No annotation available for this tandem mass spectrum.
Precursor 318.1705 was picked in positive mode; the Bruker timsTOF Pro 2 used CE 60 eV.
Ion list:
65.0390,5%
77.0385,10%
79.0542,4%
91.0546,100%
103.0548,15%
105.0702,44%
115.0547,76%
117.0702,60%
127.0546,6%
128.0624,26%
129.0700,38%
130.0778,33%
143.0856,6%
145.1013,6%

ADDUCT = [M+H]+
FORMULA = C18H23NO4
SMILES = CC1(c2ccccc2)CC(NC(=O)C2=CC(O)C(O)C(O)C2)C1
